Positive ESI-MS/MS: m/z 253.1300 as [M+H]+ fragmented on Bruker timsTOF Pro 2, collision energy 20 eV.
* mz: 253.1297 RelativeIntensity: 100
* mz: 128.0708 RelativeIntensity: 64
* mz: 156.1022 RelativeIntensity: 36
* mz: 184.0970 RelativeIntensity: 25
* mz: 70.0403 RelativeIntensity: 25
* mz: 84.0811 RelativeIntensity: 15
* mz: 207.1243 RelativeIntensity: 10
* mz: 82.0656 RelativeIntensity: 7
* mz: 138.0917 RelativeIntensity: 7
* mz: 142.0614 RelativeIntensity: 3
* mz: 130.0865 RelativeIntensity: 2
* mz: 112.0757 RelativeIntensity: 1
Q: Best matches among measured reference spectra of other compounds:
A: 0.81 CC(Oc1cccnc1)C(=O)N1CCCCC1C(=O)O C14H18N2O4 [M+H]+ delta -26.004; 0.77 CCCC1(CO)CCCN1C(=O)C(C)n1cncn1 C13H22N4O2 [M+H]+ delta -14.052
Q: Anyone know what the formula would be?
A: C11H16N4O3
Q: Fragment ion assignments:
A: 207.1243 C10H15N4O+; 184.0970 C9H14NO3+; 156.1022 C8H14NO2+; 138.0917 C8H12NO+; 128.0708 C6H10NO2+; 84.0811 C5H10N+; 82.0656 C5H8N+; 70.0403 C2H4N3+
Q: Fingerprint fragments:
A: 84.0811 = tetrahydropyridinium (piperidine type)
Q: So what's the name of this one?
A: 1-[2-(1H-1,2,4-triazol-1-yl)propanoyl]piperidine-2-carboxylic acid
Q: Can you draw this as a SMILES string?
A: C1CCN(C(=O)C(C)n2cncn2)C(C(=O)O)C1
